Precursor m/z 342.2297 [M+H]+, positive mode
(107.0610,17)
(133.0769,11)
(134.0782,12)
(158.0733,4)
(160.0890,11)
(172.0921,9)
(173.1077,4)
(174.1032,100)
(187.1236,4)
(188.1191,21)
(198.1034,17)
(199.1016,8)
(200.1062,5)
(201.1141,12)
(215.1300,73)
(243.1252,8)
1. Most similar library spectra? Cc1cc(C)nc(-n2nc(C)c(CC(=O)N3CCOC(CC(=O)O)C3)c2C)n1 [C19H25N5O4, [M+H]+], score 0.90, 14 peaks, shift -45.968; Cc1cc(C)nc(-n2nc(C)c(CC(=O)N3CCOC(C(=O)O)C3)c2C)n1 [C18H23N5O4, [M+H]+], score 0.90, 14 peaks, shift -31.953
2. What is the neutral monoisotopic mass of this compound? 341.2216
3. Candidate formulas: C16H28FN5O2 (-0.8 ppm), C19H27N5O (+2.5 ppm), C18H32ClN3O (-2.8 ppm), C11H31N7O3S (+4.4 ppm); 17 CHNOPSFCl formulas within 10 ppm
4. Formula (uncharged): C19H27N5O
5. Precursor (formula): C19H28N5O+
6. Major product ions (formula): 215.1300 C12H15N4+, 188.1191 C11H14N3+, 174.1032 C10H12N3+
7. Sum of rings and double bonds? 9
8. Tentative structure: CCC1(NC(=O)Cc2c(C)nn(-c3nc(C)cc(C)n3)c2C)CCC1
9. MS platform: Bruker timsTOF Pro 2
10. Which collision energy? 60 eV
11. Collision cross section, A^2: 192.3
